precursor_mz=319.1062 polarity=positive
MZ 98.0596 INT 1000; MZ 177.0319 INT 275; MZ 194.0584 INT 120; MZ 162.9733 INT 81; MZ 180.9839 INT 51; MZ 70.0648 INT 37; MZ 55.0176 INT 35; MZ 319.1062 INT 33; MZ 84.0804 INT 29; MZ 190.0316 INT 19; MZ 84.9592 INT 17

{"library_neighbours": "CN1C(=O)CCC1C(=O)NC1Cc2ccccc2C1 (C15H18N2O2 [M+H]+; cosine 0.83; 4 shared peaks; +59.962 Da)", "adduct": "[M+H]+", "neutral_mass": "318.0991", "candidate_formulas": "C12H11FN8O2 (+0.1 ppm), C14H14F4N2O2 (-0.7 ppm), C9H20FN2O7P (-0.9 ppm), C12H24Cl2O5 (-3.6 ppm), C17H16F2N2S (-4.1 ppm); 38 CHNOPSFCl formulas within 5 ppm", "formula": "C14H14F4N2O2", "fragments": "194.0584 C8H8F4N+, 177.0319 C8H5F4+, 98.0596 C5H8NO+, 70.0648 C4H8N+, 55.0176 C3H3O+", "smiles": "FC(F)(F)c1cc(F)ccc1CNC(=O)C1CCCC(=O)N1", "instrument": "Orbitrap ID-X", "collision_energy": "NCE 30"}
